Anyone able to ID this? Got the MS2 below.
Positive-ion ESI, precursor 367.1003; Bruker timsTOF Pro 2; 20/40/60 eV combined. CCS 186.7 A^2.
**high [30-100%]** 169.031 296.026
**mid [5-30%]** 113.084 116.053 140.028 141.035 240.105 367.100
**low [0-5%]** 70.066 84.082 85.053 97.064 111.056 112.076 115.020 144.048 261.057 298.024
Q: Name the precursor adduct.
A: [M+H]+
Q: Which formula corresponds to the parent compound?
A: C16H19ClN4O2S
Q: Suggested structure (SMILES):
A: Cn1c(COc2ccccc2Cl)nnc1SCC(=O)N1CCCC1
Q: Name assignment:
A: 2-({5-[(2-chlorophenoxy)methyl]-4-methyl-4H-1,2,4-triazol-3-yl}sulfanyl)-1-(pyrrolidin-1-yl)ethan-1-one
